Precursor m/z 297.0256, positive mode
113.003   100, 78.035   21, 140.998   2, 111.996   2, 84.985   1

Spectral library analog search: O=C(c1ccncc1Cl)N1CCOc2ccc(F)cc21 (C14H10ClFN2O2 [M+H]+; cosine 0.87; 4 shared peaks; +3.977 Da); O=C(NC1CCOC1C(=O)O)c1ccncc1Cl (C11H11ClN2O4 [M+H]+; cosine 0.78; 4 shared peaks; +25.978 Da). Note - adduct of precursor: [M+H]+. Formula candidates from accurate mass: C13H10ClFN2OS (-1.1 ppm), C7H11F3O7S (+1.9 ppm), C10H8ClF3N2O3 (+2.6 ppm); 66 CHNOPSFCl formulas within 10 ppm. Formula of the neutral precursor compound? C10H8ClF3N2O3. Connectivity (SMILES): O=C(O)CC(NC(=O)c1ccncc1Cl)C(F)(F)F. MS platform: Bruker timsTOF Pro 2. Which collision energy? 60 eV. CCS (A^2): 161.4.
